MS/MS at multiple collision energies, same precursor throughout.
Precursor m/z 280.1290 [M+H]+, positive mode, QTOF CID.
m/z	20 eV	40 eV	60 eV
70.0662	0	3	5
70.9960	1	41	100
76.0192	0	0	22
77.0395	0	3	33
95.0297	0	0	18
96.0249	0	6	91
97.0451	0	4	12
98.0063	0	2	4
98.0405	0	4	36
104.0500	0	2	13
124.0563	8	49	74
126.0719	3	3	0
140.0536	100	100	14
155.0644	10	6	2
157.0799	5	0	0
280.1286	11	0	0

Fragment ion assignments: 140.0536 C7H10NS+, 124.0563 C7H7FN+, 104.0500 C7H6N+, 98.0405 C5H5FN+, 96.0249 C5H3FN+, 95.0297 C6H4F+, 76.0192 C5H2N+
Assigned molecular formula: C14H18FN3S
Translate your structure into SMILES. CC(C)c1nc(CNC(C)c2cncc(F)c2)cs1
